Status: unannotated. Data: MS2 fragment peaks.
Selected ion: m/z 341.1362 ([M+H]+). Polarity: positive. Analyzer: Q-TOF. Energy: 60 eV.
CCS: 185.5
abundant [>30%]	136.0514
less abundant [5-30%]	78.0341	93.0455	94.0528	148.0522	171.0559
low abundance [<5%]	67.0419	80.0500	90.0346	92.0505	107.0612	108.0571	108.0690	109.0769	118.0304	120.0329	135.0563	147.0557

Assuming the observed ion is [M+H]+, M is 341.1362 - 1.0073 = 340.1289 Da.
How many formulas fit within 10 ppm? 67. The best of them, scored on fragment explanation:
C16H16N6O3 +1.6 ppm, 100%
C13H17FN6O4 -1.8 ppm, 100%
C14H18F2N6S +2.2 ppm, 100%
C14H21N4O4P -3.3 ppm, 100%
C11H17ClN10O +4.1 ppm, 100%
Tied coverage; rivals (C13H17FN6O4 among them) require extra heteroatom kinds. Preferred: C16H16N6O3, +1.6 ppm, RDBE 12.
Key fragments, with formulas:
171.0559 C10H7N2O+, loss of C6H10N4O2
148.0522 C7H6N3O+, loss of C9H11N3O2
136.0514 C6H6N3O+, loss of C10H11N3O2
135.0563 C7H7N2O+, loss of C9H10N4O2
107.0612 C6H7N2+, loss of C10H10N4O3
Q: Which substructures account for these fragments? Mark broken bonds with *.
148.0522 *Cn1nc2ccccn2c1=O
136.0514 *n1nc2ccccn2c1=O
135.0563 *c1ccc(NC(N)=O)cc1
107.0612 *Nc1ccc(N*)cc1
Solution: N-[4-(carbamoylamino)phenyl]-3-{3-oxo-2H,3H-[1,2,4]triazolo[4,3-a]pyridin-2-yl}propanamide (C16H16N6O3), SMILES NC(=O)Nc1ccc(NC(=O)CCn2nc3ccccn3c2=O)cc1.
